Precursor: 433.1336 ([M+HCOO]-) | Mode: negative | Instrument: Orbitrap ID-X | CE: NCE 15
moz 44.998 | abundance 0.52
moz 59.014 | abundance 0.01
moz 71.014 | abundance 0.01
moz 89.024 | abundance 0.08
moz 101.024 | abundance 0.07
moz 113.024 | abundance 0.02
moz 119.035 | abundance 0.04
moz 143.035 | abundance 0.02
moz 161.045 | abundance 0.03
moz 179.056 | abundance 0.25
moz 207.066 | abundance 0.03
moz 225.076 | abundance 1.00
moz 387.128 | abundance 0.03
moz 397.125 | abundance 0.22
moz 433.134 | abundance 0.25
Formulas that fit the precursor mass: C11H22F2N6O5S (+3.5 ppm), C17H24O10 (-4.0 ppm), C16H31Cl2O4P (+4.4 ppm), C20H27Cl2FO2 (-4.7 ppm); 64 CHNOPSFCl formulas within 5 ppm
What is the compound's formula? C17H24O10
Give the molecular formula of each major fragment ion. 387.128 C17H23O10-, 225.076 C11H13O5-, 179.056 C6H11O6-, 161.045 C6H9O5-, 119.035 C4H7O4-, 101.024 C4H5O3-, 89.024 C3H5O3-, 44.998 CHO2-
Likely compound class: Prenol lipids / Terpene glycosides
To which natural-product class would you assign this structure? Terpenoids / Monoterpenoids / Iridoids monoterpenoids
Deduced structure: COC(=O)C1=COC(OC2OC(CO)C(O)C(O)C2O)C2C(C)CC(=O)C12
Title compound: Verbenalin
